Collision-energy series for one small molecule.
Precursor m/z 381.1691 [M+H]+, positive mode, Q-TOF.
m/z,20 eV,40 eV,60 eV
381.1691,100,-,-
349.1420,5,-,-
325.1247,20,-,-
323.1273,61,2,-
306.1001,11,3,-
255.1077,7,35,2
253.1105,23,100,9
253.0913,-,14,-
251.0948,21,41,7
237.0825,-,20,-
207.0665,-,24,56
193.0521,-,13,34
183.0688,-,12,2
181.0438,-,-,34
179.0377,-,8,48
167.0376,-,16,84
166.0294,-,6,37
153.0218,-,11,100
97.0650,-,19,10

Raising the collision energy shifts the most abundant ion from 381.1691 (C18H26ClN4O3+) to 153.0218 (C7H6ClN2+).
Candidate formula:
C18H25ClN4O3
What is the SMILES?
N1(c2ccc(Cl)cc2NCc2nc(C(C)OC)no2)CCC(CO)CC1
Can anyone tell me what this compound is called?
{1-[4-chloro-2-({[3-(1-methoxyethyl)-1,2,4-oxadiazol-5-yl]methyl}amino)phenyl]piperidin-4-yl}methanol
